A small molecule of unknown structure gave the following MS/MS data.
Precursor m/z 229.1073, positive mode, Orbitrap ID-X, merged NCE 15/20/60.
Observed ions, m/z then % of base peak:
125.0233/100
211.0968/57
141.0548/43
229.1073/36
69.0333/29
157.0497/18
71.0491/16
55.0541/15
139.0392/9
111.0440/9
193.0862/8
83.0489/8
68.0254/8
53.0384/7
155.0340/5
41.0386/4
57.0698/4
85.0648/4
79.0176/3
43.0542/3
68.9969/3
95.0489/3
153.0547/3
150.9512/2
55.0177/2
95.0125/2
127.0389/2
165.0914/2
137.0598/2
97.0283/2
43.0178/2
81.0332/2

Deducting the [M+H]+ adduct from the precursor gives 229.1073 - 1.0073 = 228.1000 Da.
The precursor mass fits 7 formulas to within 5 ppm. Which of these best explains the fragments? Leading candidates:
C11H16O5 +1.1 ppm, 97%
C9H18F2O2S +2.0 ppm, 78%
C12H20S2 -2.7 ppm, 9%
C12H12N4O -4.8 ppm, 29%
In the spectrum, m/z 165.0914 is attributed to C10H13O2+ from C11H16O5, which C9H18F2O2S cannot reproduce.
On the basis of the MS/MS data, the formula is C11H16O5 (+1.1 ppm; 4 rings and double bonds).
Subformula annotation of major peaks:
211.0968 C11H15O4+, loss of water (H2O)
157.0497 C7H9O4+, loss of C4H8O
141.0548 C7H9O3+, loss of C4H8O2
125.0233 C6H5O3+, loss of C5H12O2
71.0491 C4H7O+, loss of C7H10O4
69.0333 C4H5O+, loss of C7H12O4
55.0541 C4H7+, loss of C7H10O5
Substructure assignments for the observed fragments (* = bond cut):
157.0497 *C(O)c1cc(OC)cc(=O)o1
141.0548 *C(*)c1cc(OC)cc(=O)o1
125.0233 *c1cc(OC)cc(=O)o1
71.0491 *C(O)CCC
Superclass/class: Pyrans / Pyranones and derivatives
The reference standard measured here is (1'S,2'R)-LL-P880gamma, C11H16O5, CCCC(O)C(O)c1cc(OC)cc(=O)o1.
